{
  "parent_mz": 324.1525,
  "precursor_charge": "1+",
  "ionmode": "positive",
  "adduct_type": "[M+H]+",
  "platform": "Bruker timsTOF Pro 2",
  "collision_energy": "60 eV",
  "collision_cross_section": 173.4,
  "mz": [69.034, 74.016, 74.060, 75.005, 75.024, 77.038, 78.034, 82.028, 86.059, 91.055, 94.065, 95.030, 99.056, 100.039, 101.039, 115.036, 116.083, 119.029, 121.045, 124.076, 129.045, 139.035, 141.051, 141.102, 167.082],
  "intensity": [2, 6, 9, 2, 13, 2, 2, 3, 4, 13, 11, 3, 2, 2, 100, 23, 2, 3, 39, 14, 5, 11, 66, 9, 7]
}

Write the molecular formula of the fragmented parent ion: C16H20F2N3O2+
The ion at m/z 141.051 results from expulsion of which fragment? C8H13N3O2
Empirical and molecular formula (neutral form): C16H19F2N3O2
Ring/double-bond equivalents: 8
Enter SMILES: CC(NC(=O)N1CC(NC(=O)C2CC2)C1)c1cccc(F)c1F
